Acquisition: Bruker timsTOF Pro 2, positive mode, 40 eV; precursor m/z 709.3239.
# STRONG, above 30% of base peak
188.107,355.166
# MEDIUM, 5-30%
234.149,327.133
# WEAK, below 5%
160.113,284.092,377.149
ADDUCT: [2M+H]+
NEUTRAL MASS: 354.1580
FORMULA: C20H22N2O4
PRECURSOR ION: C40H45N4O8+
FRAGMENTS: 355.166 C20H23N2O4+; 327.133 C18H19N2O4+; 188.107 C12H14NO+
SMILES: CCOc1ncccc1C(=O)OCc1ccc(C(=O)N2CCCC2)cc1
